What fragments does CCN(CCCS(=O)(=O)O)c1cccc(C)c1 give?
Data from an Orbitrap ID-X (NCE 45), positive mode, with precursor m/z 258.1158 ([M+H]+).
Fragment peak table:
strong (>30%): 120.0807 [C8H10N+] 135.1042 [C9H13N+]
medium (5-30%): 107.0728 [C7H9N+] 108.0806 [C7H10N+] 123.0110 [C3H7O3S+] 136.1121 [C9H14N+] 229.0775 [C10H15NO3S+]
weak (<5%): 41.0385 [C3H5+] 59.0490 121.0885 [C8H11N+] 134.0964 [C9H12N+] 148.1122 [C10H14N+] 230.0852 [C10H16NO3S+] 258.1167 [C12H20NO3S+]
